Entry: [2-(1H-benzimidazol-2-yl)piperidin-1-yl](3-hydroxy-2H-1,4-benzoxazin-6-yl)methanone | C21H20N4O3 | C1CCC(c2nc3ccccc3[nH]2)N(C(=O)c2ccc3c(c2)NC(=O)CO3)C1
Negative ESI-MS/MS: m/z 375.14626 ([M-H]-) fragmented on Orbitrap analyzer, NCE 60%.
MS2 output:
Tall [30-100%]:
183.09157 / 148.03943 / 41.99795 / 120.04465 / 191.04497 / 167.06041 / 200.11806
Medium [5-30%]:
163.05014
